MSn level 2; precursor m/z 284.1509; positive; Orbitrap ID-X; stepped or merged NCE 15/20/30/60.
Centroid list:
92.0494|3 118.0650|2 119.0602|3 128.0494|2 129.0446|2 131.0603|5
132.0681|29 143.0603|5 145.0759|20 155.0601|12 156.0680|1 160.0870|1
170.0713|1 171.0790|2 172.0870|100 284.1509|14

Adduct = [M+H]+
Formula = C15H17N5O
Smiles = CC(C)c1noc(CNc2ccccc2-n2cccn2)n1
